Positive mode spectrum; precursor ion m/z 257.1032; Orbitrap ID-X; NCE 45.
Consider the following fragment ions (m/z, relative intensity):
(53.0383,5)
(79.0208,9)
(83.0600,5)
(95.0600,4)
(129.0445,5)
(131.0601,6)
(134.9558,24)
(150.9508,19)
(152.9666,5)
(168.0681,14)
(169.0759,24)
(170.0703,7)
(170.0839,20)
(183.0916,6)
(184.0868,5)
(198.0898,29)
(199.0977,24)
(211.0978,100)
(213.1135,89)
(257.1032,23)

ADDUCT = [M+H]+
FORMULA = C13H12N4O2
SMILES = Cn1ccc(-c2nc3ccccc3n2CC(=O)O)n1
